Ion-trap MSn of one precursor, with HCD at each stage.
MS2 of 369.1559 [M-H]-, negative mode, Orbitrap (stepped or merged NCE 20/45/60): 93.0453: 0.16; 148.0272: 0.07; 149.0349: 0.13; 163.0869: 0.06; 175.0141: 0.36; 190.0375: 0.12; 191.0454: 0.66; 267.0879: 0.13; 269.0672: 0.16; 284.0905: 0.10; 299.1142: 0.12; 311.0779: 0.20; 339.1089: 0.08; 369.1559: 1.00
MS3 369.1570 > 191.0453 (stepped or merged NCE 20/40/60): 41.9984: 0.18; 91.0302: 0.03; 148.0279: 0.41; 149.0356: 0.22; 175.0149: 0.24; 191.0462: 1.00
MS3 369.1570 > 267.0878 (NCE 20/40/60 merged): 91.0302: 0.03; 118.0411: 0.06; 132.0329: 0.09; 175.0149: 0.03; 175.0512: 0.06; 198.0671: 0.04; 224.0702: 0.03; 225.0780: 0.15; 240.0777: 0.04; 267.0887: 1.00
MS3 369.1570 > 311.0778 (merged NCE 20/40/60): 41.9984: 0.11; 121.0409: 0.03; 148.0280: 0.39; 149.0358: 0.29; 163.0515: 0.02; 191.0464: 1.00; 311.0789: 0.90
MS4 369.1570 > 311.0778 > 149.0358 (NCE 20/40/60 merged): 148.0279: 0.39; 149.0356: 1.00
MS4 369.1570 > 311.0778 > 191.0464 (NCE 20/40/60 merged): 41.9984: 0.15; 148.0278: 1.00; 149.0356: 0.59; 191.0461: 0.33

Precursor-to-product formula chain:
C19H21N4O4- -(C10H14N2O)-> C9H7N2O3-
C19H21N4O4- -(C5H10O2)-> C14H11N4O2-
C19H21N4O4- -(C4H10)-> C15H11N4O4- -(C8H6N2O2)-> C7H5N2O2-
C19H21N4O4- -(C4H10)-> C15H11N4O4- -(C6H4N2O)-> C9H7N2O3-
Formula: C19H22N4O4
Smiles: COc1ccc(NC(C)=O)cc1NC(=O)c1ccnc(NC(=O)C(C)C)c1
